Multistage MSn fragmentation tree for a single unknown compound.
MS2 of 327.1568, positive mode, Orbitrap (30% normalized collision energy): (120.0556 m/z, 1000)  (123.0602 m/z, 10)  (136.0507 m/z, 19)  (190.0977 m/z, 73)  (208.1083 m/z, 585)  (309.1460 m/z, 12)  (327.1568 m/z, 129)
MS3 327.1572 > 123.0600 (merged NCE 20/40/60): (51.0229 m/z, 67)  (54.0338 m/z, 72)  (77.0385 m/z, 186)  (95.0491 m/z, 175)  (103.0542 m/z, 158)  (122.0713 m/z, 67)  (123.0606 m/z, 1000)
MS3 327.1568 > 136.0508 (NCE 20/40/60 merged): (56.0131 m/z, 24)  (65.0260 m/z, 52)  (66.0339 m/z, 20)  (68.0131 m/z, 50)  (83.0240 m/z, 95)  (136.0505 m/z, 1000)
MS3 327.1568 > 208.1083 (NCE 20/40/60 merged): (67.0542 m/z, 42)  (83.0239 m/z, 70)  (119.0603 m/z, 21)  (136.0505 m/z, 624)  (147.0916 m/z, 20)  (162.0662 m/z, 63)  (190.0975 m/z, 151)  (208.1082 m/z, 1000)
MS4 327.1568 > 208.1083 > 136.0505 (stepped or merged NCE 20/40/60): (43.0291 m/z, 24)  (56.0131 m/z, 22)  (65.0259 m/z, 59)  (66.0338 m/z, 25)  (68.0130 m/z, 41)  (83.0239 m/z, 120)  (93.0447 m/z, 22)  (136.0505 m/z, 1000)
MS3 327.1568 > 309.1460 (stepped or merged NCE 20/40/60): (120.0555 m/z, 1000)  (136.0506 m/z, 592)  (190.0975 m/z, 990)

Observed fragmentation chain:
C16H19N6O2+ -(C10H13N3O)-> C6H6N3O+
C16H19N6O2+ -(C6H5N3)-> C10H14N3O2+ -(C4H8O)-> C6H6N3O+
C16H19N6O2+ -(H2O)-> C16H17N6O+
1. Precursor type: [M+H]+
2. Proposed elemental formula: C16H18N6O2
3. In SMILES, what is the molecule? Cn1nc(C2CCCOC2)cc1NC(=O)c1nccn2ccnc12
